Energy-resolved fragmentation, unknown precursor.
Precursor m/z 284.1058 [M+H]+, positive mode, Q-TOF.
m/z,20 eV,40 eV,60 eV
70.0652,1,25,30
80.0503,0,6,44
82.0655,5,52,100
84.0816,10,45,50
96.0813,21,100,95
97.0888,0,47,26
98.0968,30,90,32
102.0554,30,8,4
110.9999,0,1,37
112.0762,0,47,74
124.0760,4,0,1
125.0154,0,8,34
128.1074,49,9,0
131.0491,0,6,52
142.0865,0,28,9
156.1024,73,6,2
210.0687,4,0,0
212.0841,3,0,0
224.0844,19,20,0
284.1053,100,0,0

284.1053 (C14H19ClNO3+) is most intense at low collision energy but is overtaken by 82.0655 (C5H8N+) at high collision energy.
FRAGMENTS	224.0844 C12H15ClNO+, 156.1024 C8H14NO2+, 142.0865 C7H12NO2+, 131.0491 C9H7O+, 128.1074 C7H14NO+, 125.0154 C7H6Cl+, 112.0762 C6H10NO+, 110.9999 C6H4Cl+
FORMULA	C14H18ClNO3
SMILES	COCC(=O)N1CCC(Oc2ccccc2Cl)CC1
